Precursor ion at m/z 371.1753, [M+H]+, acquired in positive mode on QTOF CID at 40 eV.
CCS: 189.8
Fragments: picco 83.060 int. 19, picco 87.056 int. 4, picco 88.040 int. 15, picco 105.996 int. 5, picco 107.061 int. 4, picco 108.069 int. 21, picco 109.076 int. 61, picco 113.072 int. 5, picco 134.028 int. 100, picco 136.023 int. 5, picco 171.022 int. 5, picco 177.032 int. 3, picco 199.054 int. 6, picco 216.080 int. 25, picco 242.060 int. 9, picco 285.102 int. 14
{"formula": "C16H26N4O4S", "smiles": "Cn1cc(C2CS(=O)(=O)CCN2C(=O)NCCOC2CCCC2)cn1"}
